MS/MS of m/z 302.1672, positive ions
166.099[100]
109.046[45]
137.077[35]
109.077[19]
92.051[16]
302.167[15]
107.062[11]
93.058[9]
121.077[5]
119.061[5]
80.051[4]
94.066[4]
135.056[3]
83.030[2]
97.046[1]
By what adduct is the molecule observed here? [M+H]+. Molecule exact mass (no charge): 301.1590. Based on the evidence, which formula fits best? C17H20FN3O. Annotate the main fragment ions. 166.099 C8H12N3O+; 137.077 C9H10F+; 135.056 C7H7N2O+; 109.046 C7H6F+; 94.066 C6H8N+. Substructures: amide; secondary amine; benzene ring; pyridine; aryl fluoride. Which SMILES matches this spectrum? CC(C)(NCC(=O)NCc1cccnc1)c1cccc(F)c1. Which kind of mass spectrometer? Bruker timsTOF Pro 2. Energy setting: 20/40/60 eV combined. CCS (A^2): 170.0.
